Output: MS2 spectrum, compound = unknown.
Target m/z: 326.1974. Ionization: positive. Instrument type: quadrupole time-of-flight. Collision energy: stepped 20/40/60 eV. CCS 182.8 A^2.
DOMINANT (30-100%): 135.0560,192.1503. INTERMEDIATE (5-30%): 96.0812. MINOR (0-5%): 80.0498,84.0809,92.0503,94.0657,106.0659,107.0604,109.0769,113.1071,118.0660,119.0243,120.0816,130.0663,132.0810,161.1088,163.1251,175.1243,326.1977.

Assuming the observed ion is [M+H]+, M is 326.1974 - 1.0073 = 325.1901 Da.
A 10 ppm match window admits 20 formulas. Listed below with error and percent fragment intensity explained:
C18H23N5O -0.4 ppm, 100%
C15H24FN5O2 -3.9 ppm, 100%
C16H28N3O2P -5.5 ppm, 100%
Fragment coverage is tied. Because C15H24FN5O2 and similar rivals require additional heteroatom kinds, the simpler C18H23N5O is chosen (-0.4 ppm; RDBE 10).
Sub-formulas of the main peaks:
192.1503 C11H18N3+, loss of C7H6N2O
135.0560 C7H7N2O+, loss of C11H17N3
96.0812 C6H10N+, loss of C12H14N4O
84.0809 C5H10N+, loss of C13H14N4O
80.0498 C5H6N+, loss of C13H18N4O
Cleaved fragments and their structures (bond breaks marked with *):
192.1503 *NCC1CCN(C)C1c1cccnc1
135.0560 *C(=O)Nc1ccc(C)nc1
96.0812 *CC1CCN(C)C1*
84.0809 *C1CCN(C)C1*
Result: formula C18H23N5O, SMILES Cc1ccc(NC(=O)NCC2CCN(C)C2c2cccnc2)cn1
